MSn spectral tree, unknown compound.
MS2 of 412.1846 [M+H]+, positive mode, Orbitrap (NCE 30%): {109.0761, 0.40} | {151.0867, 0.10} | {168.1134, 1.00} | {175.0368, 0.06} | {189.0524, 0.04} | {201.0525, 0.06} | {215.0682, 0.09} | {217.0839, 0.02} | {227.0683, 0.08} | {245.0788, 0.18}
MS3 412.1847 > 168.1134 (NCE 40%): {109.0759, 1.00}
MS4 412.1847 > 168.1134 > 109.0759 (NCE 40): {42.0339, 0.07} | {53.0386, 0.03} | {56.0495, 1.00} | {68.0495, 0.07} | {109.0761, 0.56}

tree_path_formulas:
C20H25F3N3O3+ -(C12H11F3O2)-> C8H14N3O+ -(C2H5NO)-> C6H9N2+
1. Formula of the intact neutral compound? C20H24F3N3O3
2. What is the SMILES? Cc1c(CCC(=O)NC2(c3cccc(OC(F)(F)F)c3)CCOCC2)cnn1C
